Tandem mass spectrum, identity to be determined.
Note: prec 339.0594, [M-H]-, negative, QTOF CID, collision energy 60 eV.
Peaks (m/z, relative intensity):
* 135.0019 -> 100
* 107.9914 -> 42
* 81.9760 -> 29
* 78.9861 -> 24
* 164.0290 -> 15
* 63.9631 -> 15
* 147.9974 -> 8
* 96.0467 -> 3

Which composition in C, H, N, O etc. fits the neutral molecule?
C13H16N4O3S2
What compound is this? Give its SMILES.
CN(CC(=O)NC1CCS(=O)(=O)C1)c1ncnc2ccsc12
Assigned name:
N-(1,1-dioxo-1lambda6-thiolan-3-yl)-2-[methyl({thieno[3,2-d]pyrimidin-4-yl})amino]acetamide
